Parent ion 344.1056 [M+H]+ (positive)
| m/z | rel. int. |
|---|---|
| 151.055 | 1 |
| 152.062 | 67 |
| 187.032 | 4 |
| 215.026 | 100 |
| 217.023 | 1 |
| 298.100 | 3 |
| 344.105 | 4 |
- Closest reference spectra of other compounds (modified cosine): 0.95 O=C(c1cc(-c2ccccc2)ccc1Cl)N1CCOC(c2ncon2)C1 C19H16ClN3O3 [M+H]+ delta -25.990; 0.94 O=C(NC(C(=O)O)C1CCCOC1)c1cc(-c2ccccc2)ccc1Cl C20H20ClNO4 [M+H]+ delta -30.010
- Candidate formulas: C14H21ClF3NOS (-0.4 ppm), C11H18N7O2PS (+0.9 ppm), C19H18ClNO3 (+2.3 ppm), C14H27Cl2NS2 (+6.2 ppm), C20H13N3O3 (+7.7 ppm); 80 CHNOPSFCl formulas within 10 ppm
- Neutral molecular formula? C19H18ClNO3
- Fragment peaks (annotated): 215.026 C13H8ClO+, 187.032 C12H8Cl+, 152.062 C12H8+
- Functional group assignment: carboxylic acid; amide; benzene ring; aryl chloride
- Compound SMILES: O=C(NC(CC1CC1)C(=O)O)c1cc(-c2ccccc2)ccc1Cl
- Instrument: Bruker timsTOF Pro 2
- Collision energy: stepped 20/40/60 eV
- Collision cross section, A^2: 179.6
